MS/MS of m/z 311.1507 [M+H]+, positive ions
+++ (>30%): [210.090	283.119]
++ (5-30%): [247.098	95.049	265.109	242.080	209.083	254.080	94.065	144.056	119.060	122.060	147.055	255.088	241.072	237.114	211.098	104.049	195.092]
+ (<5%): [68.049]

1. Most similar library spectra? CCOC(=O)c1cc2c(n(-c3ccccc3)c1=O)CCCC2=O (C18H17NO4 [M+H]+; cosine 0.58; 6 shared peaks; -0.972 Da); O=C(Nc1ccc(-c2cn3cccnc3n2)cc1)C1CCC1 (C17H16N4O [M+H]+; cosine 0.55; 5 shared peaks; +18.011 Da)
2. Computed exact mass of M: 310.1430
3. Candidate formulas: C14H27FO2S2 (-0.7 ppm), C17H18N4O2 (+1.4 ppm), C13H23FO7 (+2.1 ppm), C12H19ClN8 (+4.2 ppm); 16 CHNOPSFCl formulas within 5 ppm
4. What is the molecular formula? C17H18N4O2
5. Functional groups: ester; benzene ring; pyrimidine
6. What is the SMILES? c1(C(=O)OCC)cnc2nc(-c3ccccc3)nn2c1CCC
7. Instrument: Orbitrap ID-X
8. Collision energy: 60% (normalized)
